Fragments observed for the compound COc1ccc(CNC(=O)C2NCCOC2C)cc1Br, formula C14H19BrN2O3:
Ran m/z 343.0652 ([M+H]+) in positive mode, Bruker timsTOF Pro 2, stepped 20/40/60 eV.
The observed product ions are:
# abundant
198.9757
# less abundant
77.0392; 100.0762; 105.0339; 343.0658
# low abundance
82.0656
Ion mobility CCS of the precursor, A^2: 178.2
